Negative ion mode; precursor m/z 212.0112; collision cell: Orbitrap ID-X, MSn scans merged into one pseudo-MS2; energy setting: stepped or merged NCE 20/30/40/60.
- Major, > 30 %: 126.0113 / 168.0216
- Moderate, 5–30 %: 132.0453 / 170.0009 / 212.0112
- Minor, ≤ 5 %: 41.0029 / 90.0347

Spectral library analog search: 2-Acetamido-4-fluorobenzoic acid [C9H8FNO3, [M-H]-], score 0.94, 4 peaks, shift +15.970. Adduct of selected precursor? [M-H]-. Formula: C9H8ClNO3. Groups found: carboxylic acid, amide, benzene ring, aryl chloride. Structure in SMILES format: c1(C(=O)O)ccc(Cl)cc1NC(C)=O. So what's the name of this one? 2-acetamido-4-chlorobenzoic acid.
